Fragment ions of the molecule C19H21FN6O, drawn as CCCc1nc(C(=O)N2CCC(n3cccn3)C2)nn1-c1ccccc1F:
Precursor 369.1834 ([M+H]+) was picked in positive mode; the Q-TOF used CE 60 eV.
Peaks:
83.0297|272, 95.0299|156 C6H4F+, 96.0450|48 C5H6NO+, 123.0360|107, 135.0358|999, 163.0308|70, 206.1093|28 C11H13FN3+, 232.0890|328 C12H11FN3O+
Ion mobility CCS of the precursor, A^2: 187.7
